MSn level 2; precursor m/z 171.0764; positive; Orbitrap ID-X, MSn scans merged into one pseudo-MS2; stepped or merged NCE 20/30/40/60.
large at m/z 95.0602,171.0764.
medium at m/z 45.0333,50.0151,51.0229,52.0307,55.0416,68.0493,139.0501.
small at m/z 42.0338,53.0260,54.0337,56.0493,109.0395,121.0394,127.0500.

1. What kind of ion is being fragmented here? [M+H]+
2. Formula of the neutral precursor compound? C7H10N2O3
3. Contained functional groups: carboxylic acid; methoxy; pyrazole
4. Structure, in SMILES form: COCc1nn(C)cc1C(=O)O
